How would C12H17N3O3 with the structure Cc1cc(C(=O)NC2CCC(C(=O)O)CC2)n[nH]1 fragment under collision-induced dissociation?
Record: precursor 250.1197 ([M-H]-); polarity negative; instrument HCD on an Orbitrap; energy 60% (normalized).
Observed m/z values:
- dominant [above 30% of base peak]: 147.0921, 41.9981, 124.0762, 81.0452, 40.0188
- intermediate [5-30%]: 142.0867, 168.0660
- minor [below 5%]: 165.1028, 125.0604, 119.0610, 65.0140, 106.0406, 96.0457
